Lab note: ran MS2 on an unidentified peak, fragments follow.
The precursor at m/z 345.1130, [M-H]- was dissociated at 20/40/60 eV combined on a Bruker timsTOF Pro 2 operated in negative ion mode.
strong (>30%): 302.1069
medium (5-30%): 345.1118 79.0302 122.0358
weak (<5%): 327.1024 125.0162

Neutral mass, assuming [M-H]-: 345.1130 + 1.0073 = 346.1203 Da.
Formula: C17H19ClN4O2, +1.8 ppm, RDBE 10 (one of 89 candidates at 10 ppm).
Annotated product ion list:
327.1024 C17H16ClN4O-, loss of water (H2O)
302.1069 C16H17ClN3O-, loss of isocyanic acid (CHNO)
125.0162 C7H6Cl-, loss of C10H12N4O2
122.0358 C5H4N3O-, loss of C12H14ClNO
79.0302 C4H3N2-, loss of C13H15ClN2O2
Product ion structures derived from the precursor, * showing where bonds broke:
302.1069 *c1nccnc1C(=O)NCC(C)(C)Cc1cccc(Cl)c1
125.0162 *Cc1cccc(Cl)c1
122.0358 *c1nccnc1C(N)=O
79.0302 *c1nccnc1*
Our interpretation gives N2-[3-(3-chlorophenyl)-2,2-dimethylpropyl]pyrazine-2,3-dicarboxamide (C17H19ClN4O2): CC(C)(CNC(=O)c1nccnc1C(N)=O)Cc1cccc(Cl)c1
Similar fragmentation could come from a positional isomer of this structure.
